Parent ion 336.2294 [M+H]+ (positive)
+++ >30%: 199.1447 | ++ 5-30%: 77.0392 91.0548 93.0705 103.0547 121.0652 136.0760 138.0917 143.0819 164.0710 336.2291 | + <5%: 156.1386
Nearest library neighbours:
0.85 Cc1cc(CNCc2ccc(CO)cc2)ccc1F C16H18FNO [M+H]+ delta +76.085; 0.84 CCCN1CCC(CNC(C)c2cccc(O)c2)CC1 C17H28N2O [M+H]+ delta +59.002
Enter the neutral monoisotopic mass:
335.2209
Identify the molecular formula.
C18H29N3O3
Q: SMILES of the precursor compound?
CC(C)CN1CCOC(CNC(=O)N2CCCC2c2ccco2)C1
MS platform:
Bruker timsTOF Pro 2
Collision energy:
stepped 20/40/60 eV
